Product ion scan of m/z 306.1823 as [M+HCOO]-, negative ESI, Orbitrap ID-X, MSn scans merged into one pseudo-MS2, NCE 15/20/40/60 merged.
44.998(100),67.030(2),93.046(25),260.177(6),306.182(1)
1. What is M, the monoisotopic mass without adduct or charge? 261.1841
2. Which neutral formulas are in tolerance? C15H23N3O (-0.1 ppm), C12H24FN3O2 (-4.4 ppm)
3. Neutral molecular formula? C15H23N3O
4. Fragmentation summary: 260.177 C15H22N3O-, 93.046 C5H5N2-
5. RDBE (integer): 6
6. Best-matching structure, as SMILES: CCC(NC(=O)Cc1cncnc1)C1CCCCC1
